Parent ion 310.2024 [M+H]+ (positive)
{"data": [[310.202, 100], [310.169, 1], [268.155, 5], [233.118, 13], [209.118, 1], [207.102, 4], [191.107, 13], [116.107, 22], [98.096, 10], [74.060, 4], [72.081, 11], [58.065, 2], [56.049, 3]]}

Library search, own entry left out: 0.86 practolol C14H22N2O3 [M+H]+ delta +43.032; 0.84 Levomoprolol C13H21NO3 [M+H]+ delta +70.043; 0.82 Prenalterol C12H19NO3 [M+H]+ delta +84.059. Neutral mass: 309.1940. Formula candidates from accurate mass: C14H28FNO5 (-0.1 ppm), C10H27N7O2S (+1.4 ppm), C15H32FNS2 (-2.9 ppm), C17H27NO4 (+3.6 ppm), C15H24FN5O (-4.4 ppm); 7 CHNOPSFCl formulas within 5 ppm. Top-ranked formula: C17H27NO4. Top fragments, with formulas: 268.155 C14H22NO4+; 233.118 C14H17O3+; 207.102 C12H15O3+; 191.107 C12H15O2+; 116.107 C6H14NO+; 98.096 C6H12N+; 74.060 C3H8NO+; 72.081 C4H10N+. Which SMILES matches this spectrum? C(C)(C)NCC(O)COc1cc(C)c(OC(C)=O)c(C)c1C. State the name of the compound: Metipranolol. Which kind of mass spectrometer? Orbitrap ID-X. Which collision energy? NCE 20.
